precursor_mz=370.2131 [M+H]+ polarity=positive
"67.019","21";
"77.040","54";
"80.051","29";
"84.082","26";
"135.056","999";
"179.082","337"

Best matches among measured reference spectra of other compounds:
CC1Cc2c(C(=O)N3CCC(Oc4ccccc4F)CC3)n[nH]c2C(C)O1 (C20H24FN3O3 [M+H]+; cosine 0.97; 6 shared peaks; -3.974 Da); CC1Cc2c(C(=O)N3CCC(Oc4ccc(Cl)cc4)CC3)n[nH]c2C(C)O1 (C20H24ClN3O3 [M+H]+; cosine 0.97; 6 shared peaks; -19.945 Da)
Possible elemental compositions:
C21H27N3O3 (+1.6 ppm), C18H31ClF3NO (+3.2 ppm), C9H24F5N9O (+9.3 ppm); 45 CHNOPSFCl formulas within 10 ppm
Elemental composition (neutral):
C21H27N3O3
Annotation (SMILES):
Cc1ccc(OC2CCN(C(=O)c3n[nH]c4c3CC(C)OC4C)CC2)cc1
MS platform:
Bruker timsTOF Pro 2
CE:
60 eV
Collision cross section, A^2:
197.9
